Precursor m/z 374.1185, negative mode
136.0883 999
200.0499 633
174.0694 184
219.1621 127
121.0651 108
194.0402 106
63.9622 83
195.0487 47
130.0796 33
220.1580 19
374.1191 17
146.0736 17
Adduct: [M-H]-
Formula: C18H21N3O4S
Name: 4-[(3-cyclopropyl-1-methyl-1H-pyrazol-4-yl)sulfamoyl]-5,6,7,8-tetrahydronaphthalene-2-carboxylic acid
Smiles: Cn1cc(NS(=O)(=O)c2cc(C(=O)O)cc3c2CCCC3)c(C2CC2)n1
Instrument: Bruker timsTOF Pro 2
Collision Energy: 40 eV
Ccs: 191.6
